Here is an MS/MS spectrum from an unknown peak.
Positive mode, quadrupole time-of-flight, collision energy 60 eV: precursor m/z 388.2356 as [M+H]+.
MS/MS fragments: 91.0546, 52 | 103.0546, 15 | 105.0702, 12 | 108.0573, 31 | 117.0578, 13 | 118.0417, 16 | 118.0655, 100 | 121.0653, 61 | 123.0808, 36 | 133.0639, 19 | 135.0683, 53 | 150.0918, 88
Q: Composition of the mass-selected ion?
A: C20H30N5O3+
Q: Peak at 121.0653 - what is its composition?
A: C8H9O+
Q: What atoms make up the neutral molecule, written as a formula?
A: C20H29N5O3
Q: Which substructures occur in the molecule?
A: methoxy; tertiary amine; urea; benzene ring; pyrazole
Q: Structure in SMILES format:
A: COc1cccc(C(CNC(=O)Nc2cnn(CC3CCCO3)c2)N(C)C)c1
Q: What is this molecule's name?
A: 1-[2-(dimethylamino)-2-(3-methoxyphenyl)ethyl]-3-{1-[(oxolan-2-yl)methyl]-1H-pyrazol-4-yl}urea
